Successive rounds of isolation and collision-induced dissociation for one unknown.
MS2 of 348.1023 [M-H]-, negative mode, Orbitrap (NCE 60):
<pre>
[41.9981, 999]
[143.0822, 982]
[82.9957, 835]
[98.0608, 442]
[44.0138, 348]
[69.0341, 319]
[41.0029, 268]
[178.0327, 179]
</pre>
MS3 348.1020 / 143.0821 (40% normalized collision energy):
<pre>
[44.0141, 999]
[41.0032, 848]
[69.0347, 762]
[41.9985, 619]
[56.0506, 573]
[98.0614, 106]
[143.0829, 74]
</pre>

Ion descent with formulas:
C16H18N3O4S-, minus C10H7NO2S gives C6H11N2O2-
Chemical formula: C16H19N3O4S. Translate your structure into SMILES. Cc1oc(-c2cccs2)nc1CC(=O)N1CCC(O)(C(N)=O)CC1.
